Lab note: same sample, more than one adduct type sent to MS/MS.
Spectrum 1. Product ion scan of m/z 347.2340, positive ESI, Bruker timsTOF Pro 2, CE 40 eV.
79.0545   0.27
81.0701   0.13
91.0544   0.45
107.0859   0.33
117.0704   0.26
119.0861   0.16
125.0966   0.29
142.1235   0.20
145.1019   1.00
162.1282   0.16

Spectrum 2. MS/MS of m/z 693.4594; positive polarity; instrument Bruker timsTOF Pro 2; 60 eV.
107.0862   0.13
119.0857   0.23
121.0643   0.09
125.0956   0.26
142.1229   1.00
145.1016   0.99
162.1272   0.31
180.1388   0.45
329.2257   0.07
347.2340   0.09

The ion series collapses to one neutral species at 346.2267 from 347.2340 as [M+H]+; 346.2261 from 693.4594 as [2M+H]+.
Write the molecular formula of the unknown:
C20H30N2O3
MS2 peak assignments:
from the [M+H]+ precursor, 145.1019 C11H13+, 125.0966 C8H13O+, 107.0859 C8H11+, 91.0544 C7H7+, 79.0545 C6H7+
Inferred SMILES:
CC(O)CC(CNC(=O)NC1CCCC2OCCC12)c1ccccc1
